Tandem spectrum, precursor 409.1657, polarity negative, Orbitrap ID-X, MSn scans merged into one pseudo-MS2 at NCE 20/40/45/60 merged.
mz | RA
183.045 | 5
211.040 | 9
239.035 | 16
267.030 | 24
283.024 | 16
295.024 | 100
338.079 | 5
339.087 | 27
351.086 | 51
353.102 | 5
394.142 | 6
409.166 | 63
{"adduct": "[M-H]-", "formula": "C24H26O6", "smiles": "COc1c(O)cc2oc3cc(O)c4c(c3c(=O)c2c1CC=C(C)C)OC(C)(C)CC4", "name": "1-Isomangostin"}
